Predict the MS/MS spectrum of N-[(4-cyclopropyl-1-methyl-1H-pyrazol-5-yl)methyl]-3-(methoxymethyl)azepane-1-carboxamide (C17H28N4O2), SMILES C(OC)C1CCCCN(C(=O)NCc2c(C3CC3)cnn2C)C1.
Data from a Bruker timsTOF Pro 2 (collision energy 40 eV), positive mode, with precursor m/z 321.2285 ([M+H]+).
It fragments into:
93.058 35
94.066 146
102.055 122
108.081 98
110.097 158
112.113 80
119.061 47
120.069 82
123.092 506
128.071 78
135.092 573
138.092 339
144.139 35
170.118 190
178.098 999
Collision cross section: 176.3
